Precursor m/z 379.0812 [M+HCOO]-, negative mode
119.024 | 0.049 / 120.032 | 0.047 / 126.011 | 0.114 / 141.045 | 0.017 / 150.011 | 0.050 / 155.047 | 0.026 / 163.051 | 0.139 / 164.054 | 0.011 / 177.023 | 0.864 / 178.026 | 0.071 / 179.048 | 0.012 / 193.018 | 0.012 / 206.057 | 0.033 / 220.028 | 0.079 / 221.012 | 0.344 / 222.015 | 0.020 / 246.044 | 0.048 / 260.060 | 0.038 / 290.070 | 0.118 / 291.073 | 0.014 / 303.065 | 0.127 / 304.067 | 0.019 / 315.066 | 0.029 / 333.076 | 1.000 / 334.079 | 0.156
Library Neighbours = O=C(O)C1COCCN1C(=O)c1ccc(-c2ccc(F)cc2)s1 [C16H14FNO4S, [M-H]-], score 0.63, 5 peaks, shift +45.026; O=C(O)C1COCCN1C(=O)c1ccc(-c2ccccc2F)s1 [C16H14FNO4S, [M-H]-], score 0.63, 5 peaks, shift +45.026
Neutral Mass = 334.0833
Formula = C15H15ClN4O3
Neutral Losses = CH2O2 (formic acid from the adduct) to 333.076
Rdbe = 10
Groups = amide, benzene ring, morpholine, pyrazole, aryl chloride
Smiles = NC(=O)C1COCCN1C(=O)c1cnn(-c2cccc(Cl)c2)c1
Instrument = Bruker timsTOF Pro 2
Collision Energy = stepped 20/40/60 eV
Ccs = 183.2
